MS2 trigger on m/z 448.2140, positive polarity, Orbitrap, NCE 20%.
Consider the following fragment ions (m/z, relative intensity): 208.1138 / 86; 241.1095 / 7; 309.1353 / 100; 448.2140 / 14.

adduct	[M+H]+
formula	C25H26FN5O2
smiles	c1cc(-n2cc3c(C)nn(CCCC(=O)NCCc4ccc(F)cc4)c(=O)c3n2)ccc1C
name	K-Ras-PDEdelta-IN-1
